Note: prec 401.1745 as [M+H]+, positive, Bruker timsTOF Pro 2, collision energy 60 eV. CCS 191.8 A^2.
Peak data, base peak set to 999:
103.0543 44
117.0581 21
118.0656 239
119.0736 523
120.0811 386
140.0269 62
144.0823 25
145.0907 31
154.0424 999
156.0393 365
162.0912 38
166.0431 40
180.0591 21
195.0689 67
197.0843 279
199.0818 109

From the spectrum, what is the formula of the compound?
C21H25ClN4O2
Functional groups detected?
amide, aniline nitrogen, urea, benzene ring, piperazine, aryl chloride
2D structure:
O=C(C)Nc1cccc(C(C)NC(=O)N2CCN(c3cccc(Cl)c3)CC2)c1
